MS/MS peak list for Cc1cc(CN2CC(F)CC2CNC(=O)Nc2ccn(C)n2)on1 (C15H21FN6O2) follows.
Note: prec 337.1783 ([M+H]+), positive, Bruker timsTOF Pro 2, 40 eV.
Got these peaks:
strong (>30%): 124.052 197.110 [C10H14FN2O+] 96.047
medium (5-30%): 98.072 [C4H8N3+] 114.072 [C6H9FN+] 157.079 [C7H10FN2O+]
weak (<5%): 128.088 102.072 [C5H9FN+] 169.114 [C9H14FN2+]
CCS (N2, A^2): 178.6
